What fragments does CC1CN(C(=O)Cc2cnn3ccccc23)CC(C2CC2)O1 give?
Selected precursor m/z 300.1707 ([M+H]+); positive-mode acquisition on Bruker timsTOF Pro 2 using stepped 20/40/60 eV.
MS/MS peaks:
# Mass | Intensity | assignment
78.034 | 0.11 | C5H4N+
104.050 | 0.25 | C7H6N+
131.061 | 1.00 | C8H7N2+
132.057 | 0.16 | 
142.123 | 0.19 | C8H16NO+
159.056 | 0.15 | C9H7N2O+
300.171 | 0.63 | C17H22N3O2+
Collision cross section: 178.2
